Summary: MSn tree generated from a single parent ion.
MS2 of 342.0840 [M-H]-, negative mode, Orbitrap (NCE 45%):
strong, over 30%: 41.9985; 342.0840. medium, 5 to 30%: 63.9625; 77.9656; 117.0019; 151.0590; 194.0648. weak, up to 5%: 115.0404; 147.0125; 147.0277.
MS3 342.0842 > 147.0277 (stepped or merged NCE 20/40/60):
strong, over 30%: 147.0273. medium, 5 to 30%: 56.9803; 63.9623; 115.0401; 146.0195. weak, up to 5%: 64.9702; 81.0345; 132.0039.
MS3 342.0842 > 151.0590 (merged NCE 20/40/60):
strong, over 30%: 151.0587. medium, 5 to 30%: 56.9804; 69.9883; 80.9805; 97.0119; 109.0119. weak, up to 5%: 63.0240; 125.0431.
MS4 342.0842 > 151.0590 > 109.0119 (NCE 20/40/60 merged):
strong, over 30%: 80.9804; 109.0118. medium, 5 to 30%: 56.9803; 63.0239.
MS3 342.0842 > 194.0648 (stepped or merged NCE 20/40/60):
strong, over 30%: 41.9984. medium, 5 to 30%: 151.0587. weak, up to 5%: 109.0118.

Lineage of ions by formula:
C15H20NO4S2- -(C6H13NO4S)-> C9H7S-
C15H20NO4S2- -(C6H9NO4S)-> C9H11S- -(C3H6)-> C6H5S-
C15H20NO4S2- -(C5H8O3S)-> C10H12NOS-
{"formula": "C15H21NO4S2", "smiles": "C(=O)(NS(=O)(=O)CC1CCCO1)c1cc2c(s1)CCC(C)C2"}
